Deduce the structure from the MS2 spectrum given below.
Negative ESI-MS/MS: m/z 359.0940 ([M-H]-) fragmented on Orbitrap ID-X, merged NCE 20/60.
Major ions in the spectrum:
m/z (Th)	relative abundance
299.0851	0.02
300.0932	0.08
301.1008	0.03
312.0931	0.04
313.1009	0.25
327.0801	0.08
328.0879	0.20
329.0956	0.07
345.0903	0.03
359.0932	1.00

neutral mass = 360.1023
precursor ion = C20H12FN4O2-
fragments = 328.0879 C20H11FN3O-, 327.0801 C20H10FN3O-, 313.1009 C20H12FN3-
neutral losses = NO2 (a nitro radical) to 313.1009
formula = C20H13FN4O2
rdbe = 16
class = Organoheterocyclic compounds > Azoles > Imidazoles
groups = nitro, benzene ring, pyridine, imidazole, aryl fluoride
smiles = O=[N+]([O-])c1ccc(-c2nc(-c3ccc(F)cc3)c(-c3ccncc3)[nH]2)cc1
